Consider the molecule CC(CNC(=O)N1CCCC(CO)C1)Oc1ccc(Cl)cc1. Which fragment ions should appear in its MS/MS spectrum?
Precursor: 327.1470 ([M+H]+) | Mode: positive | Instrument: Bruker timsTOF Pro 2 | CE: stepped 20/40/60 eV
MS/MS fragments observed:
327.148 84 "C16H24ClN2O3+"
199.145 24 "C10H19N2O2+"
186.069 13 "C9H13ClNO+"
142.087 100 "C7H12NO2+"
124.076 5 "C7H10NO+"
116.108 25 "C6H14NO+"
98.097 29 "C6H12N+"
96.081 3 "C6H10N+"
88.040 22
81.070 12 "C6H9+"
79.054 7 "C6H7+"
CCS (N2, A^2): 178.5
